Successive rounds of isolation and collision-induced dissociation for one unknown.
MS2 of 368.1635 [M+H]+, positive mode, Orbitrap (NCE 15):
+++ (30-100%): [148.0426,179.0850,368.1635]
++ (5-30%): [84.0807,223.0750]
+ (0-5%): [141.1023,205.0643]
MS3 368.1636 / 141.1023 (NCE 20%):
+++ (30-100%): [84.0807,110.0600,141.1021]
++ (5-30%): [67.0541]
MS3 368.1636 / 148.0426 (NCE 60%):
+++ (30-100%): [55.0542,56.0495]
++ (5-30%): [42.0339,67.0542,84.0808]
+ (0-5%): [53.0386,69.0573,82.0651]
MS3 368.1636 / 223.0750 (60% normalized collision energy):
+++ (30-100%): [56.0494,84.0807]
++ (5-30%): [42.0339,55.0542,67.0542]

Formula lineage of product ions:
C17H26N3O4S+, minus C10H13NO3S gives C7H13N2O+
C17H26N3O4S+, minus C12H16N2O2 gives C5H10NO2S+
Molecular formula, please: C17H25N3O4S. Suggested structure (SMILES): CNS(=O)(=O)C1CCN(C(=O)NC2COc3c(C)cccc3C2)CC1.
